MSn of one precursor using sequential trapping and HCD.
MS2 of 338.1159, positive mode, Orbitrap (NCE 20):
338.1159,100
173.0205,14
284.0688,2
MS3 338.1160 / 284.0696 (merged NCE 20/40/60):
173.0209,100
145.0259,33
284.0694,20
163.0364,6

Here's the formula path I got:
C18H16F4NO+, minus C4H6 gives C14H10F4NO+
{"adduct": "[M+H]+", "formula": "C18H15F4NO", "smiles": "CC1CCc2cc(F)ccc2N1C(=O)c1cccc(C(F)(F)F)c1"}
